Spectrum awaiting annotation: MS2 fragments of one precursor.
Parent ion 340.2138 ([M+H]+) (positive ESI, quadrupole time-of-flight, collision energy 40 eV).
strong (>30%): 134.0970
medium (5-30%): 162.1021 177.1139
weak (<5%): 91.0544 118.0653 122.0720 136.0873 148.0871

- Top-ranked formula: C19H25N5O
- Assigned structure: CN(C)C(C(=O)N1CCCN(c2cccnn2)CC1)c1ccccc1
